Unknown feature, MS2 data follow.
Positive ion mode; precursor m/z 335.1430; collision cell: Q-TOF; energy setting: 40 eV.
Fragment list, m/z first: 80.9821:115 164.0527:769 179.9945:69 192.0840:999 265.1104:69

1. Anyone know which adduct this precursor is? [M+H]+
2. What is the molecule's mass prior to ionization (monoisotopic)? 334.1351
3. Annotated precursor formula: C17H23N2O3S+
4. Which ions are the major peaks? 192.0840 C11H14NS+, 164.0527 C9H10NS+
5. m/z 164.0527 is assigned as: C9H10NS+
6. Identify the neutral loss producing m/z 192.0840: C6H9NO3
7. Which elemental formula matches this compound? C17H22N2O3S
8. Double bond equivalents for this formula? 8
9. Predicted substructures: ester, amide, tertiary amine, thioether, benzene ring
10. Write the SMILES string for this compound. O=C(COC(=O)C(c1ccccc1)N1CCSCC1)NC1CC1
